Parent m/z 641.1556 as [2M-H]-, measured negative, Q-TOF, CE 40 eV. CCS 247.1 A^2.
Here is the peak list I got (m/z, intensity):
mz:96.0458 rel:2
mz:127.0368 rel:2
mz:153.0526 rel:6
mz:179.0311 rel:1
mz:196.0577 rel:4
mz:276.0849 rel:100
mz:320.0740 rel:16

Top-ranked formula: C16H13F2NO4. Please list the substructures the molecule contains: carboxylic acid, amide, benzene ring, furan, aryl fluoride. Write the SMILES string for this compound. c1cc(C(=O)O)oc1CNC(=O)C1CC1c1ccc(F)c(F)c1. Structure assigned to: 5-({[2-(3,4-difluorophenyl)cyclopropyl]formamido}methyl)furan-2-carboxylic acid.
